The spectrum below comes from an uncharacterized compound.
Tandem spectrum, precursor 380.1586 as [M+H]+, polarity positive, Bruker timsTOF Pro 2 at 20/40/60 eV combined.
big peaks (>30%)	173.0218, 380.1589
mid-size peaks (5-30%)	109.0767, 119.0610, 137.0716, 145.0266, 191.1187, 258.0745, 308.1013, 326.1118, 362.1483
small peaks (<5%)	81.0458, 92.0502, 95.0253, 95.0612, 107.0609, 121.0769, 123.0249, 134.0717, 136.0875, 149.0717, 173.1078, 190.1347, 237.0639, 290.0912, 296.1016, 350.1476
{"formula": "C19H20F3N3O2", "smiles": "O=C(NC1CCOC1c1ccnn1CC1CC1)c1ccc(C(F)F)cc1F"}
